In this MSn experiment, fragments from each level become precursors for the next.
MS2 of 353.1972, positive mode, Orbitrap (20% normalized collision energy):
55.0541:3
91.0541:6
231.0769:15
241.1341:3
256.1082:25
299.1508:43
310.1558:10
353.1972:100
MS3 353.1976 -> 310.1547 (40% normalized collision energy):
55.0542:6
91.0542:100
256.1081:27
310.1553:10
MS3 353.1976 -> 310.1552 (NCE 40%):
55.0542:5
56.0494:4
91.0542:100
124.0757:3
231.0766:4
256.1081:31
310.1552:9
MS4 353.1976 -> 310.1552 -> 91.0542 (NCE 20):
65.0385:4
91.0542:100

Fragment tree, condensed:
C20H25N4O2+ -(C2H5N)-> C18H20N3O2+ -(C11H13N3O2)-> C7H7+
1. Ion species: [M+H]+
2. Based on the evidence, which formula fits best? C20H24N4O2
3. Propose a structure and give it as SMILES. O=C(c1cnc(OCc2ccccc2)cn1)N1CCN(CC2CC2)CC1
